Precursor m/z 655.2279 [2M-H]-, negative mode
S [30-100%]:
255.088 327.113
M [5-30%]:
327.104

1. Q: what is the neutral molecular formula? C16H16N4O4
2. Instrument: Bruker timsTOF Pro 2
3. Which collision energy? 40 eV
4. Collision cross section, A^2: 249.7
